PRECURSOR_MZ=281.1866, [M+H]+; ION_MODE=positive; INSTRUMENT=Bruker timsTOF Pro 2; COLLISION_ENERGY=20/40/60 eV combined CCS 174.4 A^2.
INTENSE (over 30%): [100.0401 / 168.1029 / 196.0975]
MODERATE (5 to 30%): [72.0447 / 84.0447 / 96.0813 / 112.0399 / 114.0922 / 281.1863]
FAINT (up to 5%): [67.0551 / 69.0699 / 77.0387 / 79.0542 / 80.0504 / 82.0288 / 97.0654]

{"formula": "C15H24N2O3", "smiles": "O=C(CCC(=O)N1CC(O)(C2CC2)C1)NC1CCCC1"}
